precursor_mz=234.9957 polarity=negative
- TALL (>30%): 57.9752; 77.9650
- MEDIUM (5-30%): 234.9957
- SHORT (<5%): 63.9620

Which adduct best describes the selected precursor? [M-H]-
Formula: C5H8N4O3S2
Best-matching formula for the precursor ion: C5H7N4O3S2-
Fragment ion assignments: 77.9650 NO2S-
State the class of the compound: Thiadiazoles
Which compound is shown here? methazolamide
SMILES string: CC(=O)N=c1sc(S(N)(=O)=O)nn1C
Which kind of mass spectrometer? Orbitrap ID-X
Energy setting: stepped or merged NCE 20/30/60
